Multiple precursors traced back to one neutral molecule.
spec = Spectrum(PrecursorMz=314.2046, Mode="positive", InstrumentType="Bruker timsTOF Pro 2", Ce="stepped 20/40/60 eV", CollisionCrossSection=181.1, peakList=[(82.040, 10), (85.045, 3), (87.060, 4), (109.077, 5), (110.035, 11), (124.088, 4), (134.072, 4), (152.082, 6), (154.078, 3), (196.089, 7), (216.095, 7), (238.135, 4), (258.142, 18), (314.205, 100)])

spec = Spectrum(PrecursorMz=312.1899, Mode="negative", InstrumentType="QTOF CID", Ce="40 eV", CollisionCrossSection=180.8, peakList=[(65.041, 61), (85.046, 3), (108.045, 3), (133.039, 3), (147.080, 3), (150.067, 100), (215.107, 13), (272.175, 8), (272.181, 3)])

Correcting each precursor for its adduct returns 313.1973 from 314.2046 as [M+H]+; 313.1972 from 312.1899 as [M-H]-.
{"formula": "C16H25F2N3O", "fragments": "from the [M+H]+ precursor, 258.142 C12H18F2N3O+, 216.095 C9H12F2N3O+, 196.089 C9H11FN3O+, 152.082 C7H10N3O+, 109.077 C6H9N2+", "smiles": "CC(C)Cn1ncc(NC(=O)CC2CC(F)(F)C2)c1C(C)C", "name": "2-(3,3-difluorocyclobutyl)-N-[1-(2-methylpropyl)-5-(propan-2-yl)-1H-pyrazol-4-yl]acetamide"}
